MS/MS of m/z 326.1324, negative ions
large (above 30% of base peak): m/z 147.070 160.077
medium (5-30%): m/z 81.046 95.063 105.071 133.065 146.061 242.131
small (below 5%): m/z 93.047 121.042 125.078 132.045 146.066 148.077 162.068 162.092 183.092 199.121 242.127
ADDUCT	[M-H]-
CANDIDATE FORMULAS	C15H19F2N3O3 (+0.7 ppm), C18H18FN3O2 (+4.2 ppm), C15H22ClF4N (+6.1 ppm), C15H19F6N (-7.6 ppm), C13H27ClNO4P (+9.3 ppm); 41 CHNOPSFCl formulas within 10 ppm
FORMULA	C15H19F2N3O3
SMILES	Cn1nccc1C(NC(=O)CC12CCCCC1C2(F)F)C(=O)O
INSTRUMENT	Bruker timsTOF Pro 2
COLLISION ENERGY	40 eV
CCS	173.5
